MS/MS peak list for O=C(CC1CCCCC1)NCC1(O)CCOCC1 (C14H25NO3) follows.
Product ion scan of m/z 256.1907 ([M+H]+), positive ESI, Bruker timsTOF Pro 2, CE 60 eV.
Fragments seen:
strong (>30%): 94.066 [C6H8N+] 96.082 [C6H10N+] 97.065 [C6H9O+]
medium (5-30%): 81.056 [C5H7N+]
CCS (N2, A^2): 244.8
